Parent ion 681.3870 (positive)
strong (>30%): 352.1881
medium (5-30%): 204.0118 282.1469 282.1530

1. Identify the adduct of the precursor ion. [2M+Na]+
2. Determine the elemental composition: C20H27NO3
3. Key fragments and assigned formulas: 352.1881 C20H27NNaO3+; 282.1469 C16H21NNaO2+
4. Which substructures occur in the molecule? amide; alcohol; benzene ring
5. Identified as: N-[(1R,3R)-3-hydroxy-7-oxaspiro[3.5]nonan-1-yl]-2-(5,6,7,8-tetrahydronaphthalen-2-yl)acetamide
6. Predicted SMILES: O=C(Cc1ccc2c(c1)CCCC2)NC1CC(O)C12CCOCC2
7. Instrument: Bruker timsTOF Pro 2
8. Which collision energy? 60 eV
9. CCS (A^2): 259.7
